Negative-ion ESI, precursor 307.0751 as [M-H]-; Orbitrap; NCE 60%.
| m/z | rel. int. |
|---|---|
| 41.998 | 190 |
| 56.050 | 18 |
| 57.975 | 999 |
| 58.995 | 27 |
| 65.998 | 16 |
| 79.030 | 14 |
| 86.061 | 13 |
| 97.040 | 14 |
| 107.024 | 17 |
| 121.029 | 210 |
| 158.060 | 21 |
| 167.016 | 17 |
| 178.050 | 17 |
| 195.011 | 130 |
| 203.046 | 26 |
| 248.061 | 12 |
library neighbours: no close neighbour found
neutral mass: 308.0831
formula: C14H16N2O4S
diagnostic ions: 41.998 = cyanate
smiles: COC(=O)c1cccc(C(=O)NC(=S)N2CCOCC2)c1
